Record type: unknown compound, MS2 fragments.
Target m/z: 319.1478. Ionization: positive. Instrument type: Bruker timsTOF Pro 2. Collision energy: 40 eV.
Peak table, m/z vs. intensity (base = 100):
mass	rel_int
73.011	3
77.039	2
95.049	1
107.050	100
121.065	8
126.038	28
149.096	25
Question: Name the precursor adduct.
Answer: [M+H]+
Question: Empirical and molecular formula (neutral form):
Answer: C17H22N2O2S
Question: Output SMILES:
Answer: Cc1cnc(C(C)NC(=O)C(C)(C)Cc2ccc(O)cc2)s1
